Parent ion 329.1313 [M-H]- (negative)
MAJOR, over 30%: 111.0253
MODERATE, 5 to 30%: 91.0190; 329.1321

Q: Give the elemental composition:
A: C18H19FN2O3
Q: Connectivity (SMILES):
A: O=C(O)c1cccnc1CN1CCC(Oc2ccc(F)cc2)CC1
Q: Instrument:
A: Bruker timsTOF Pro 2
Q: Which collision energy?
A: stepped 20/40/60 eV
Q: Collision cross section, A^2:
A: 184.4
